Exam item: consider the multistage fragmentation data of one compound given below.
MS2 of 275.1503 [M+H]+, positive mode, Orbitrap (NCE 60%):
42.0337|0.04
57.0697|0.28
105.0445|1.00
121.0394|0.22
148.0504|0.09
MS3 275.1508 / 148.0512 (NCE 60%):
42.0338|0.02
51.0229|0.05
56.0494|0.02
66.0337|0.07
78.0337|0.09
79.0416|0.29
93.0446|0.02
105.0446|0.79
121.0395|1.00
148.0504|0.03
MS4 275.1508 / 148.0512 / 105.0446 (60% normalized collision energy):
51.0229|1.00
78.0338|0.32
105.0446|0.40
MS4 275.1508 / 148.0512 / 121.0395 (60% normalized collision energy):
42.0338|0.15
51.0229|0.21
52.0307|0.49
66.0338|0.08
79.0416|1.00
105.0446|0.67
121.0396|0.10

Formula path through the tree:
C14H19N4O2+, minus C7H13NO gives C7H6N3O+, minus CHNO gives C6H5N2+
C14H19N4O2+, minus C7H13NO gives C7H6N3O+, minus CHN gives C6H5N2O+
{"formula": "C14H18N4O2", "smiles": "CC(NC(=O)C(C)(C)C)c1nc(-c2ccncc2)no1"}
